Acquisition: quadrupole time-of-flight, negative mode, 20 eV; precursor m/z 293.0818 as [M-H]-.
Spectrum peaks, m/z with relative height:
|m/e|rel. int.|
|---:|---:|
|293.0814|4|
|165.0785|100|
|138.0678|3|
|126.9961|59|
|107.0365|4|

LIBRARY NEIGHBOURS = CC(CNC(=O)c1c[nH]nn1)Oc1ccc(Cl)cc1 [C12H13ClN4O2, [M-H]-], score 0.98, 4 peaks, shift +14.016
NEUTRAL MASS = 294.0884
CANDIDATE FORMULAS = C13H15ClN4O2 (+2.5 ppm), C13H17F3O2S (-3.6 ppm), C13H23ClOS2 (+4.1 ppm); 47 CHNOPSFCl formulas within 10 ppm
FORMULA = C13H15ClN4O2
SMILES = CCC(CNC(=O)c1c[nH]nn1)Oc1ccccc1Cl
